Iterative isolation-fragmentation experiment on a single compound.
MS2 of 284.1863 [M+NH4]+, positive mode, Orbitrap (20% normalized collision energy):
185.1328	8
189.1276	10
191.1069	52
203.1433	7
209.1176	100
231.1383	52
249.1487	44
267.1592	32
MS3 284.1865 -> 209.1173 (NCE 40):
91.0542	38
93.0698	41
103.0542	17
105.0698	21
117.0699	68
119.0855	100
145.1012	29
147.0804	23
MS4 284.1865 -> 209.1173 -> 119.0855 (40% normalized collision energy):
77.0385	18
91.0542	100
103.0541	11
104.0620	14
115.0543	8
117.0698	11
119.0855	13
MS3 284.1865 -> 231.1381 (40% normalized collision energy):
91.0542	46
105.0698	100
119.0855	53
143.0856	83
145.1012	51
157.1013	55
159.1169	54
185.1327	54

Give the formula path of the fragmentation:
C15H26NO4+ -(C3H9NO)-> C12H17O3+ -(C3H6O3)-> C9H11+
C15H26NO4+ -(H7NO2)-> C15H19O2+
FORMULA: C15H22O4
CLASS: Organic oxygen compounds > Organooxygen compounds > Alcohols and polyols
NP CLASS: Terpenoids; Sesquiterpenoids
SMILES: C=C(C(=O)O)C1CCC2(C)CCC(O)C2(C(C)=O)C1
NAME: Cyperanic acid
